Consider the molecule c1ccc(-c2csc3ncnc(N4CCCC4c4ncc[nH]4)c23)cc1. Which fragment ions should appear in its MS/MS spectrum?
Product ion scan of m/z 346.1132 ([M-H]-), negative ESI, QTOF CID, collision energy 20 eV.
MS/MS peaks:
**S, > 30 %** 226.0434 [C12H8N3S-]	119.0610 [C7H7N2-]	346.1117 [C19H16N5S-]
**W, ≤ 5 %** 107.0622 [C6H7N2-]	227.0425
